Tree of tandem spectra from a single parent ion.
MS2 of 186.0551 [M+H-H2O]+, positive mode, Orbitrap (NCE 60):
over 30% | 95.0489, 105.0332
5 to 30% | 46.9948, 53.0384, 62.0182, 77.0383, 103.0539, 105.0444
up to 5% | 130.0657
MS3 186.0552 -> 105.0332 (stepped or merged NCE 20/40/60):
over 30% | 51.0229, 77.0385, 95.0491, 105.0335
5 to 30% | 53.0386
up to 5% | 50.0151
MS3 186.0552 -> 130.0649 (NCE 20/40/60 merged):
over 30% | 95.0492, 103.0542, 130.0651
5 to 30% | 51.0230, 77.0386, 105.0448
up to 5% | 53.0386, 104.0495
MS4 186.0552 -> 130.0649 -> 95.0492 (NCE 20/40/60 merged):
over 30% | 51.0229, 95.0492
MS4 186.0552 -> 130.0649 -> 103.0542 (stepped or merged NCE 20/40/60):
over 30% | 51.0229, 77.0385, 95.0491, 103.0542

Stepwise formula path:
C11H8NO2+ -(C2O2)-> C9H8N+ -(CHN)-> C8H7+
1. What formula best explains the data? C11H9NO3
2. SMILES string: Cc1nc(C(=O)O)c(-c2ccccc2)o1
